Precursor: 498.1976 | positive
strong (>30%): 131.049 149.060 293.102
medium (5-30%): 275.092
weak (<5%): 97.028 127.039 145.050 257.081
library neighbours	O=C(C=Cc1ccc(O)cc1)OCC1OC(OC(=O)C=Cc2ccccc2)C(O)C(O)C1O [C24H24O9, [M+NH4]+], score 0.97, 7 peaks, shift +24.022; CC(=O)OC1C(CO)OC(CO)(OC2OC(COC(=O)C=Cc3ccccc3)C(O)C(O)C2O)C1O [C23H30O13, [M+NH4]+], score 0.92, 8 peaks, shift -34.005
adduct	[M+NH4]+
formula	C23H28O11
class	Lipids and lipid-like molecules > Fatty Acyls > Fatty acyl glycosides
groups	ester, alcohol, methoxy, glycoside, benzene ring
smiles	COC(=O)C1=CC(O)C(O)C(OC2OC(COC(=O)C=Cc3ccccc3)C(O)C(O)C2O)C1
instrument	Orbitrap ID-X
collision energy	NCE 20
